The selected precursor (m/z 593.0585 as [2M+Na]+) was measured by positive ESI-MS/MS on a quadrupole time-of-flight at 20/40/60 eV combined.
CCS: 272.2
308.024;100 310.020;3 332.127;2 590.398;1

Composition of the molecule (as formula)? C11H12ClN3O2S.
